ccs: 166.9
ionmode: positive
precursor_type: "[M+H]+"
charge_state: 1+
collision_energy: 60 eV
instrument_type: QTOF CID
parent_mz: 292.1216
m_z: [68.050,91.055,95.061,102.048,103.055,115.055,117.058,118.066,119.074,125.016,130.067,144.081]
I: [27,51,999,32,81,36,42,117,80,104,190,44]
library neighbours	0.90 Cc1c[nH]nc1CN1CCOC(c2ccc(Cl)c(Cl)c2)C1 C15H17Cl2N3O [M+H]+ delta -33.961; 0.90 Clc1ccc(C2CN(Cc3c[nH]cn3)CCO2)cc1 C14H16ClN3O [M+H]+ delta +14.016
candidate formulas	C15H18ClN3O (+1.7 ppm), C10H15F6N3 (-9.3 ppm), C18H14FN3 (-9.8 ppm); 30 CHNOPSFCl formulas within 10 ppm
formula	C15H18ClN3O
groups	tertiary amine; benzene ring; morpholine; pyrazole; aryl chloride
smiles	Cc1c[nH]nc1CN1CCOC(c2ccccc2Cl)C1
